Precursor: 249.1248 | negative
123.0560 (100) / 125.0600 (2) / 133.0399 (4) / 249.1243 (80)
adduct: [M-H]-
candidate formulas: C13H18N2O3 (+1.3 ppm), C11H15FN6 (-8.6 ppm), C13H18F4 (-9.5 ppm); 10 CHNOPSFCl formulas within 10 ppm
formula: C13H18N2O3
smiles: c1cc(NC(=O)C(C)(O)C2CCC2)c(O)nc1C
instrument: Bruker timsTOF Pro 2
collision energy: 20 eV
ccs: 158.7
